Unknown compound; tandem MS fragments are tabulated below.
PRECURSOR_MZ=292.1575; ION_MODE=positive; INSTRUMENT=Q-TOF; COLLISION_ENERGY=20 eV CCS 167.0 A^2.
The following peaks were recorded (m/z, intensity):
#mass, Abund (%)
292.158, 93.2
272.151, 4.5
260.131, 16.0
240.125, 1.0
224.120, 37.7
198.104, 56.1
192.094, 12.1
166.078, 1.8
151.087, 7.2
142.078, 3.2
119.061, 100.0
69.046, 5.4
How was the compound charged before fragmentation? [M+H]+. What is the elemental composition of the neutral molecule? C14H18FN5O. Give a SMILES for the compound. CCc1ncnc(N2CC(OC)CC2c2ncc[nH]2)c1F.
